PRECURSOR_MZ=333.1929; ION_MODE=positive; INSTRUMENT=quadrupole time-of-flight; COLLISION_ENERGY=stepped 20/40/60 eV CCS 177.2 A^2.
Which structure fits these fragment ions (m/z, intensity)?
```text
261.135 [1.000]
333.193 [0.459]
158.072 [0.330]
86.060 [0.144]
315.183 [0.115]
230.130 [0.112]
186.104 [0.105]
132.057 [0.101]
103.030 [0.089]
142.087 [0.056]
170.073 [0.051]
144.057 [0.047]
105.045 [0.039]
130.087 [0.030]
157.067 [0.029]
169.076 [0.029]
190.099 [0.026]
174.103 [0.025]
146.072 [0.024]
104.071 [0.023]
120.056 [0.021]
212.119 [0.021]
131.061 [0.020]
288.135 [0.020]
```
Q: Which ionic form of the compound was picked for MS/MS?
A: [M+H]+
Q: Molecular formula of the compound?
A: C17H24N4O3
Q: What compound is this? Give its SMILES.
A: CN(C)C(=O)COCC1CN(c2ncccc2C#N)CC(C)(C)O1
